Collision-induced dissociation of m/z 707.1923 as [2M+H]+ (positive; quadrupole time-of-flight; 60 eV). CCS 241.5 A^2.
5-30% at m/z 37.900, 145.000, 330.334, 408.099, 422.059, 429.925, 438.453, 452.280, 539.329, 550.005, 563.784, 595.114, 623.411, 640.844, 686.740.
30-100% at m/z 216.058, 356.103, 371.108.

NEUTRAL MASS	353.0942
FORMULA	C16H17ClFN3O3
FRAGMENTS	216.058 C10H12ClFNO+
GROUPS	urea; benzene ring; morpholine; aryl fluoride; aryl chloride
SMILES	Cc1cc(CNC(=O)N2CCOC(c3ccc(F)c(Cl)c3)C2)on1
